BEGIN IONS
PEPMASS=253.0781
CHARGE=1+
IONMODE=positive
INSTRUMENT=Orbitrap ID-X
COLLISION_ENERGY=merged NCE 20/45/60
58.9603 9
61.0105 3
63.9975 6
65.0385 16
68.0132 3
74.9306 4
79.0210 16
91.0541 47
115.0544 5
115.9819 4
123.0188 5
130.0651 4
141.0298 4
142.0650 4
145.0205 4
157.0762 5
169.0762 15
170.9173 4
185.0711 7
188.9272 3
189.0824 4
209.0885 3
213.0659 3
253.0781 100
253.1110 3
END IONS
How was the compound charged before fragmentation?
[M+H]+
Exact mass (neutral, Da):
252.0710
Which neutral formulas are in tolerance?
C12H10F2N2O2 (-0.8 ppm), C9H14ClF5 (+1.6 ppm), C15H9FN2O (+3.7 ppm), C8H17N2O3PS (+4.3 ppm), C7H13F5N2S (-4.5 ppm); 11 CHNOPSFCl formulas within 5 ppm
Top-ranked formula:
C12H10F2N2O2
For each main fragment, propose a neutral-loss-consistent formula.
189.0824 C11H10FN2+; 185.0711 C11H9N2O+; 169.0762 C11H9N2+; 157.0762 C10H9N2+; 145.0205 C5H3F2N2O+; 142.0650 C10H8N+; 123.0188 C5H3N2O2+; 91.0541 C7H7+
Annotation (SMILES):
Cc1ccccc1-n1ncc(C(=O)O)c1C(F)F
Which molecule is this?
5-(difluoromethyl)-1-(2-methylphenyl)-1H-pyrazole-4-carboxylic acid
